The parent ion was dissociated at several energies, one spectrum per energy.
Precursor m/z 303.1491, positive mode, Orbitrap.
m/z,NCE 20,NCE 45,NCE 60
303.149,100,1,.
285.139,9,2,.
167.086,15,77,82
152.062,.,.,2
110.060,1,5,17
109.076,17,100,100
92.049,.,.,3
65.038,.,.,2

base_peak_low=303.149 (C20H19N2O+); base_peak_high=109.076 (C6H9N2+)
1. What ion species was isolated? [M+H]+
2. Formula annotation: C20H18N2O
3. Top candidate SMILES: Cc1ccc(NC(=O)Cc2ccc(-c3ccccc3)cc2)nc1
